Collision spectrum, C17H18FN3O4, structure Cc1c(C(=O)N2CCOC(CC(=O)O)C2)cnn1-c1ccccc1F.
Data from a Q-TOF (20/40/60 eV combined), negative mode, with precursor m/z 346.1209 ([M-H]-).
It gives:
BIG PEAKS (>30%): m/z 346.1196 [C17H17FN3O4-] 175.0675 [C10H8FN2-] 219.0573
MID-SIZE PEAKS (5-30%): m/z 155.0609 [C10H7N2-] 110.0409 302.1305 [C16H17FN3O2-] 262.0994 [C13H13FN3O2-] 154.0534 201.0465 [C11H6FN2O-] 95.0302 [C6H4F-]
SMALL PEAKS (<5%): m/z 191.0814 [C10H11N2O2-] 173.0522 [C10H6FN2-]
CCS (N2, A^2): 187.3
